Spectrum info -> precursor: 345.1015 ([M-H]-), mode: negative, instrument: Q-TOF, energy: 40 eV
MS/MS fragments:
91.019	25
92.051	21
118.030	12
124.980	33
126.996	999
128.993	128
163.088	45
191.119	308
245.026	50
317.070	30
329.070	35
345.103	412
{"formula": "C18H19ClN2O3", "smiles": "c1cc(O)c(C(=O)Nc2cccc(C(=O)N(CC)CC)c2)cc1Cl"}
